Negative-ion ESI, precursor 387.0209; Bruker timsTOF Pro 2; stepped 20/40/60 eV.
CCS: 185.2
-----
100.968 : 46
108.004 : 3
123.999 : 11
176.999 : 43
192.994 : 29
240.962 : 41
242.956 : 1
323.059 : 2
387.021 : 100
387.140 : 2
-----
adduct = [M-H]-
formula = C14H11F3N4O2S2
groups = sulfonamide; thioether; benzene ring; pyridine; trifluoromethyl
smiles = Cc1ccn2c(NS(=O)(=O)c3ccc(SC(F)(F)F)cc3)nnc2c1
